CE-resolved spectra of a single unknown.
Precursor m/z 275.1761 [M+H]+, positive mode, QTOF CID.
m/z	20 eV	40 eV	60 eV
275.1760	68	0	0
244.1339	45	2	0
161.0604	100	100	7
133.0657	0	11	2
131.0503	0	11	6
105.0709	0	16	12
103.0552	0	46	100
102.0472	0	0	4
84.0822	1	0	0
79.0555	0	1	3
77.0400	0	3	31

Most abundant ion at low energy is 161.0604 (C10H9O2+); at high energy it is 103.0552 (C8H7+).
Molecular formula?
C16H22N2O2
Translate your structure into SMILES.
CNC1CCCN(C(=O)c2cccc3c2CCOC3)C1
